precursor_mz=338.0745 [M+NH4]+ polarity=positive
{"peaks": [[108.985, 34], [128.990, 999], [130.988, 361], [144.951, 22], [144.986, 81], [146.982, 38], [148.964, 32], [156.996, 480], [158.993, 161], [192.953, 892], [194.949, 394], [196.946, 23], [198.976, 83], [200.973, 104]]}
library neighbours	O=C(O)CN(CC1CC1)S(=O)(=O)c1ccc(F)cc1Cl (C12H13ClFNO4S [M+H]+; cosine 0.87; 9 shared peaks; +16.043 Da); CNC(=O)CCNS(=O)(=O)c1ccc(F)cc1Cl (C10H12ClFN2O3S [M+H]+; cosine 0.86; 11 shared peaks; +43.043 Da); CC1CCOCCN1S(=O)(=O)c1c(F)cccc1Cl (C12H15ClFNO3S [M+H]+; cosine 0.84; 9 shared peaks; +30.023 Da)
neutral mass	320.0398
candidate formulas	C20H10ClFO (+0.8 ppm), C13H18ClO3PS (+1.2 ppm), C19H10FO2P (+1.3 ppm), C12H14ClFN2O3S (+2.8 ppm), C18H6F2N2O2 (+2.9 ppm); 100 CHNOPSFCl formulas within 10 ppm
formula	C12H14ClFN2O3S
smiles	COCCN(CCC#N)S(=O)(=O)c1cccc(Cl)c1F
instrument	Bruker timsTOF Pro 2
collision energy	40 eV
ccs	171.0
